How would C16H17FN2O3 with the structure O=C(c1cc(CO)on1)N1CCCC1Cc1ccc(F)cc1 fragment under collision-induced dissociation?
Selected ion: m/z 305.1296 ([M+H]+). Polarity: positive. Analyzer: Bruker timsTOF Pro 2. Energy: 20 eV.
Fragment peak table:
S [> 30 %]: 109.0451	143.0454	155.0456	163.0921	305.1301
M [5–30 %]: 112.0395	126.0187
W [≤ 5 %]: 127.0503	135.0605	206.0983	209.0922
CCS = 167.9
